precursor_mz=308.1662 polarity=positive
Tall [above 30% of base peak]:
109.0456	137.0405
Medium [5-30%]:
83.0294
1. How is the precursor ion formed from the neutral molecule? [M+H]+
2. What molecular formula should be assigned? C17H22FNO3
3. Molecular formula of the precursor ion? C17H23FNO3+
4. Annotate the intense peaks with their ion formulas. 137.0405 C8H6FO+, 109.0456 C7H6F+
5. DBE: 7
6. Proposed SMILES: Cc1cc(C(=O)N2CCCC(C(C)(C)C(=O)O)C2)ccc1F
7. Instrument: Bruker timsTOF Pro 2
8. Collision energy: 60 eV
9. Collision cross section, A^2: 170.0
